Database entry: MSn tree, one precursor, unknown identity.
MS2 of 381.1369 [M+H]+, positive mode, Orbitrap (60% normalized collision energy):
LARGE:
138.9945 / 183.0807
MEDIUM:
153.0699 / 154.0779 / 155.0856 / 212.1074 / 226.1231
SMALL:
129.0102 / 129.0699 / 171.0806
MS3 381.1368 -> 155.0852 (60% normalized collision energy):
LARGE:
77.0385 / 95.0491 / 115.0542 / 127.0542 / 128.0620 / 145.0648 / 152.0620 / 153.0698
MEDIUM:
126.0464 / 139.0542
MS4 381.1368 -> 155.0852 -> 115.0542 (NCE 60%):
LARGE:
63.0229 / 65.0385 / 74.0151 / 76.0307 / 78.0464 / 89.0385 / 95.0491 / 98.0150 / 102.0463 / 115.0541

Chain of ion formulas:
C22H22ClN2O2+ -(C10H11ClN2O2)-> C12H11+ -(C3H4)-> C9H7+
1. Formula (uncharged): C22H21ClN2O2
2. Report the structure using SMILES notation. O=C(c1ccc(Cl)cc1)N1CCC(=Cc2ccc(C3=NCCO3)cc2)CC1
